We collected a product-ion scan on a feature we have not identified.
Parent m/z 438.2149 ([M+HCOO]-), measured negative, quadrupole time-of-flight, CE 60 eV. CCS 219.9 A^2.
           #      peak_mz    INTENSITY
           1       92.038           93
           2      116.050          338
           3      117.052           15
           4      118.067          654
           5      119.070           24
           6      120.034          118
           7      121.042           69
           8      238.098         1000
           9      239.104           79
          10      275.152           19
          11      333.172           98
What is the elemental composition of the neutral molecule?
C22H27N5O2
Annotation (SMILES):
CNC(=O)CN1CCC(Nc2ccc(C(=O)N3CCc4ccccc43)cn2)CC1
Known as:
2-(4-{[5-(2,3-dihydro-1H-indole-1-carbonyl)pyridin-2-yl]amino}piperidin-1-yl)-N-methylacetamide
